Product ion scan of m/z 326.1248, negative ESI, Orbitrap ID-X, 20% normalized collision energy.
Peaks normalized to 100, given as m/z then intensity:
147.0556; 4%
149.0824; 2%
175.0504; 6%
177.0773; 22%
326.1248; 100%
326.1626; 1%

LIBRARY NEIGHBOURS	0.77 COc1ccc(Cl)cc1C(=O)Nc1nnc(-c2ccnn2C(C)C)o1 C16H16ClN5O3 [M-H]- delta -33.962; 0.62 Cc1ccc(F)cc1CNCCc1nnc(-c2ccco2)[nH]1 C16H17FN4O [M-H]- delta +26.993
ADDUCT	[M-H]-
FORMULA	C16H17N5O3
SMILES	c1cc(C(=O)Nc2nnc(-c3cccc(OC)c3)o2)n(C(C)C)n1
